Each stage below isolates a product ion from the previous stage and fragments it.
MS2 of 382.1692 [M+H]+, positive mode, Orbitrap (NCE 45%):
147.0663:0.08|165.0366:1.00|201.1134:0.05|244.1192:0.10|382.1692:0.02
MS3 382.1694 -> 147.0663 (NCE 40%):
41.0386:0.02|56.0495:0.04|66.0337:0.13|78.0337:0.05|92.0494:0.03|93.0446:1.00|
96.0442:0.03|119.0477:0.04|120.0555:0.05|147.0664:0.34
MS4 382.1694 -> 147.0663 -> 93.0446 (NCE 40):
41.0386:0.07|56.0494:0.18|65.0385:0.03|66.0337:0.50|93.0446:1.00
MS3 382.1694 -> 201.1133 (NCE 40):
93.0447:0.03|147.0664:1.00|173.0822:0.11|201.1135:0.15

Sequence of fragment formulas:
C20H24N5OS+ -(C13H17NOS)-> C7H7N4+ -(C2H2N2)-> C5H5N2+
C20H24N5OS+ -(C9H11NOS)-> C11H13N4+
- MolecularFormula: C20H23N5OS
- Compound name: N-(1-{[1,2,4]TRIAZOLO[4,3-A]PYRIDIN-3-YL}PIPERIDIN-4-YL)-4,5,6,7-TETRAHYDRO-1-BENZOTHIOPHENE-2-CARBOXAMIDE
- Structure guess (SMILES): O=C(NC1CCN(c2nnc3ccccn23)CC1)c1cc2c(s1)CCCC2
